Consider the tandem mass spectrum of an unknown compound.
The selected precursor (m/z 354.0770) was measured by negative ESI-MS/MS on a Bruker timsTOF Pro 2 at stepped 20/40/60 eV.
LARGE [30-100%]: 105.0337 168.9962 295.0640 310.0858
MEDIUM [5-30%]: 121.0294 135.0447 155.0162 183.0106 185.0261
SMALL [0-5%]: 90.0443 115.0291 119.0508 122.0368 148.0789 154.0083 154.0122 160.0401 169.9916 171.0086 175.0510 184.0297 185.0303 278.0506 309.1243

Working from [M-H]-: M = 354.0770 + 1.0073 = 355.0843 Da.
Candidates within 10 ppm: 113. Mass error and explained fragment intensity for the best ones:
C13H15FN5O4P -0.8 ppm, 100%
C14H17N3O6S +1.3 ppm, 100%
C15H13N7O2S -2.4 ppm, 100%
C9H12F3N7O5 -2.6 ppm, 100%
Fragment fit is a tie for C14H17N3O6S and C15H13N7O2S. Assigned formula C14H17N3O6S (+1.3 ppm, RDBE 8).
Going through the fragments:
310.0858 C13H16N3O4S-, loss of carbon dioxide (CO2)
183.0106 C8H7O3S-, loss of C6H9N3O3
168.9962 C7H5O3S-, loss of C7H11N3O3
155.0162 C7H7O2S-, loss of C7H9N3O4
135.0447 C8H7O2-, loss of C6H9N3O4S
121.0294 C7H5O2-, loss of C7H11N3O4S
105.0337 C7H5O-, loss of C7H11N3O5S
The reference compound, COc1ccc(S(=O)(=O)Nc2cn(C)nc2OC)cc1CC(=O)O, has the formula C14H17N3O6S.
